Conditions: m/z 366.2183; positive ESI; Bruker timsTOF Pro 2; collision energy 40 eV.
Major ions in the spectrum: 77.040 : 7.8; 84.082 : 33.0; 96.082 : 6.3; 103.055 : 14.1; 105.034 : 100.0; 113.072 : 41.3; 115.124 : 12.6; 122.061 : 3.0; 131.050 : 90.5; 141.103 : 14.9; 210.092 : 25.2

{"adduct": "[M+H]+", "formula": "C22H27N3O2", "smiles": "CNC1CCN(C(=O)CC(NC(=O)c2ccccc2)c2ccccc2)CC1"}
